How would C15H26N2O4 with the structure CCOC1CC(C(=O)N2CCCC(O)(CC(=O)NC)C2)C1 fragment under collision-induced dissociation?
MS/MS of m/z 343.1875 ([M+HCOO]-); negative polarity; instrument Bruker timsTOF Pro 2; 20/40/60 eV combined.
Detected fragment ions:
Intense, above 30% of base peak: m/z 224.129
Moderate, 5-30%: m/z 178.088 297.182
Faint, below 5%: m/z 72.046
